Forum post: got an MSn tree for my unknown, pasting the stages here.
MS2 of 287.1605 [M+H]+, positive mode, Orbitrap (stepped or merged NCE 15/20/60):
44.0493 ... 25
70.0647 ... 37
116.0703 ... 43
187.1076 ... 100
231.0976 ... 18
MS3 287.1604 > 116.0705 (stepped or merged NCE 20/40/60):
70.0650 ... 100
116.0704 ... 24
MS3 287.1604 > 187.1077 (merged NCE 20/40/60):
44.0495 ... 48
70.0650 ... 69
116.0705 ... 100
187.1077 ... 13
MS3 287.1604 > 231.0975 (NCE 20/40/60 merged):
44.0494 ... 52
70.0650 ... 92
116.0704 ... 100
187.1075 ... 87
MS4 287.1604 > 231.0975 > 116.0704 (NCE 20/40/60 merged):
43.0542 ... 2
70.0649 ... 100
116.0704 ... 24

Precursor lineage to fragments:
C13H23N2O5+ -(C8H13NO3)-> C5H10NO2+
C13H23N2O5+ -(C5H8O2)-> C8H15N2O3+
C13H23N2O5+ -(C4H8)-> C9H15N2O5+ -(C4H5NO3)-> C5H10NO2+
{"formula": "C13H22N2O5", "name": "Boc-ala-pro-oh", "smiles": "CC(NC(=O)OC(C)(C)C)C(=O)N1CCCC1C(=O)O"}
